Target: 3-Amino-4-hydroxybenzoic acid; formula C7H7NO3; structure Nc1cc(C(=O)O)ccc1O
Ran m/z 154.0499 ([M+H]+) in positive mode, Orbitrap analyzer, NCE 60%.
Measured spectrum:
# intense (> 30 %)
53.0385, 65.0384, 80.0493, 108.0443
# moderate (5–30 %)
63.0228, 90.0337, 106.0285, 109.0520, 124.0393
